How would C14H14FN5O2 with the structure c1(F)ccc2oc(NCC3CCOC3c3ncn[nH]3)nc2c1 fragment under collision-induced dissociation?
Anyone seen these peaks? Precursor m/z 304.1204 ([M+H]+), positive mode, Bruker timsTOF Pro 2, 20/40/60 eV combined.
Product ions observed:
(83.050,5)
(122.072,18)
(134.072,5)
(140.083,9)
(152.083,43)
(153.047,6)
(165.047,29)
(304.121,100)
